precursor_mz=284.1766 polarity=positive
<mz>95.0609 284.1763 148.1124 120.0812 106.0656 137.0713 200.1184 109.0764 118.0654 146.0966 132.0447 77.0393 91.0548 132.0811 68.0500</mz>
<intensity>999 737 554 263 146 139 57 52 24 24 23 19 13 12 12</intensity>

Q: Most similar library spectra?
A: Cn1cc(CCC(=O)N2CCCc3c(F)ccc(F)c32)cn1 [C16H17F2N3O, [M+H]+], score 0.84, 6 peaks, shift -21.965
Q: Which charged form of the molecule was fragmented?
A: [M+H]+
Q: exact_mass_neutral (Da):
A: 283.1685
Q: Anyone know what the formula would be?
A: C17H21N3O
Q: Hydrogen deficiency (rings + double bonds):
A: 9
Q: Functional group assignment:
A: amide, benzene ring, pyrazole
Q: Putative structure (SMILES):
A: CC1CCc2ccccc2N1C(=O)CCc1cnn(C)c1
Q: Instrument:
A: Bruker timsTOF Pro 2
Q: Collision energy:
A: stepped 20/40/60 eV
Q: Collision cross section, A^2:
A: 176.0
